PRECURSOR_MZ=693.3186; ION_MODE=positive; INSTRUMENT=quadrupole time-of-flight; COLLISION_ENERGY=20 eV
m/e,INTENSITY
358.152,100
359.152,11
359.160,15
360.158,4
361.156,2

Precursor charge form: [2M+Na]+
Which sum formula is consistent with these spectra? C20H21N3O2
What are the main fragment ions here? 358.152 C20H21N3NaO2+
